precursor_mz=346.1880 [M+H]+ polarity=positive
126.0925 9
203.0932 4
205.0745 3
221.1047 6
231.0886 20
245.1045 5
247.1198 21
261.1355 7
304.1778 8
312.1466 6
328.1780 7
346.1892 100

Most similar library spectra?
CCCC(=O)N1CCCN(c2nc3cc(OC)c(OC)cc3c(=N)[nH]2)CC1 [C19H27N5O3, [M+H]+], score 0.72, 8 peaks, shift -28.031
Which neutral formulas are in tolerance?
C17H23N5O3 (+1.8 ppm), C14H30ClF2N3S (-2.8 ppm), C12H23F4N5O2 (+5.6 ppm), C17H28FNO3S (+9.6 ppm); 37 CHNOPSFCl formulas within 10 ppm
Proposed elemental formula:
C17H23N5O3
What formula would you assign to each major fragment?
247.1198 C12H15N4O2+; 231.0886 C11H11N4O2+; 126.0925 C7H12NO+
Predicted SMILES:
COc1cc2nc(N3CCN(C(C)=O)CC3C)nc(N)c2cc1OC
Instrument:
Bruker timsTOF Pro 2
CE:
20/40/60 eV combined
CCS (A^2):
187.8
